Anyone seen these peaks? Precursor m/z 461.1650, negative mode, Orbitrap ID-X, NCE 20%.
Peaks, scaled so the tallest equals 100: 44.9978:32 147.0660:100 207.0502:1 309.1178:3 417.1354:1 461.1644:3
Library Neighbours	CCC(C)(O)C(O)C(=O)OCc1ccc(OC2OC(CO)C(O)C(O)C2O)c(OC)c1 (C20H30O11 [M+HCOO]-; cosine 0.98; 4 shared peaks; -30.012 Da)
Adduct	[M+HCOO]-
Candidate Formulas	C12H25FN6O9 (+0.2 ppm), C16H20N10O4 (-0.2 ppm), C17H30F2O7S (-3.0 ppm), C19H28O10 (-3.5 ppm); 74 CHNOPSFCl formulas within 5 ppm
Formula	C19H28O10
Fragments	147.0660 C6H11O4-; 44.9978 CHO2-
Rdbe	6
Class	Organic oxygen compounds > Organooxygen compounds > Carbohydrates and carbohydrate conjugates
Groups	ester; alcohol; glycoside; benzene ring
Smiles	CCC(C)(O)C(O)C(=O)OCc1ccc(OC2OC(CO)C(O)C(O)C2O)cc1
